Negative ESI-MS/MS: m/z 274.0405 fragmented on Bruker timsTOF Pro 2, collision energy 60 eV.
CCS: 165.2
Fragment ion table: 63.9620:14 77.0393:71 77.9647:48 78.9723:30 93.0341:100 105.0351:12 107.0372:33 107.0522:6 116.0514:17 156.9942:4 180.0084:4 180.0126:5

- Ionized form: [M-H]-
- Write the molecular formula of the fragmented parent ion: C10H12NO6S-
- Which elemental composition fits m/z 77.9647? NO2S-
- So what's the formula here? C10H13NO6S
- Identity: (2R)-3-hydroxy-2-(2-methoxybenzenesulfonamido)propanoic acid
- Any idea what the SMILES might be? COc1ccccc1S(=O)(=O)NC(CO)C(=O)O
